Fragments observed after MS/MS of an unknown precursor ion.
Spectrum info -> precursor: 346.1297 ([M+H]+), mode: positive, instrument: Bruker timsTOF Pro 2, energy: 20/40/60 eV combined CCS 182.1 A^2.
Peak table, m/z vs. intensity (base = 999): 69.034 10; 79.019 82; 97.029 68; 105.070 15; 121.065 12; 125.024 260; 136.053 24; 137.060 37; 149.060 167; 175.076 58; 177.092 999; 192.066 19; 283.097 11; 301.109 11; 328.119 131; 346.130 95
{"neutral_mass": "345.1212", "precursor_ion": "C18H20NO6+", "fragments": "177.092 C11H13O2+, 149.060 C9H9O2+, 125.024 C6H5O3+", "formula": "C18H19NO6", "smiles": "CC(C)(C(=O)NCc1ccc(C(=O)O)o1)c1ccc2c(c1)OCCO2"}
